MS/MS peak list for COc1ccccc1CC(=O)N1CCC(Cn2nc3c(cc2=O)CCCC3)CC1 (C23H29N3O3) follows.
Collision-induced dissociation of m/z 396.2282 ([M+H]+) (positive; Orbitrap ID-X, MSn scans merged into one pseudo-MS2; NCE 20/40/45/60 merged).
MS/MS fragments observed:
[41.0386, 7];
[65.0384, 40];
[91.0541, 81];
[98.0963, 100];
[121.0645, 11];
[151.0864, 27];
[248.1756, 59];
[396.2282, 46]
